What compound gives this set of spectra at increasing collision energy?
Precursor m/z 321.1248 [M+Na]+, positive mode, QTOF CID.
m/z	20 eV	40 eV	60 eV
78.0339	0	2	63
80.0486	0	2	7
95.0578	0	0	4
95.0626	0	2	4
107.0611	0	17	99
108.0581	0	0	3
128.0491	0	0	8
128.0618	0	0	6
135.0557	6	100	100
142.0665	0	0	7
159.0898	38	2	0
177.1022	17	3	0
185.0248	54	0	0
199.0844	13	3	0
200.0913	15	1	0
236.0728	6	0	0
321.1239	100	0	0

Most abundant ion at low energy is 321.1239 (C14H22N2NaO3S+); at high energy it is 135.0557 (C7H7N2O+).
1. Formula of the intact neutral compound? C14H22N2O3S
2. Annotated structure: CC(C)CS(=O)(=O)CC(=O)n1ccccc1=NC(C)C
